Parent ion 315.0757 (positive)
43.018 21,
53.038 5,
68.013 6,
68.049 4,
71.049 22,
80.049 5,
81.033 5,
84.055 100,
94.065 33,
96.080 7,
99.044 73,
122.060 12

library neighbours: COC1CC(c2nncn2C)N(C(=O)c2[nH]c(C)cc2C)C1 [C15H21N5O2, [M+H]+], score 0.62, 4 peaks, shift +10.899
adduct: [M]+
formula: C11H15N4O5S+
groups: carboxylic acid; lactam; sulfone
smiles: C[n+]1ccn(CC2(C)C(C(=O)O)N3C(=O)CC3S2(=O)=O)n1
instrument: Orbitrap ID-X
collision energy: NCE 60
